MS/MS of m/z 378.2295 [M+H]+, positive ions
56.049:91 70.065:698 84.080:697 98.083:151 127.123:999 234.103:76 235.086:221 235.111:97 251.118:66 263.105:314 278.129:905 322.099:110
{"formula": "C22H27N5O", "name": "2-(4-methoxyphenyl)-N-[2-(4-methylpiperazin-1-yl)ethyl]quinazolin-4-amine", "smiles": "COc1ccc(-c2nc(NCCN3CCN(C)CC3)c3ccccc3n2)cc1", "instrument": "Orbitrap ID-X", "collision_energy": "60% (normalized)"}
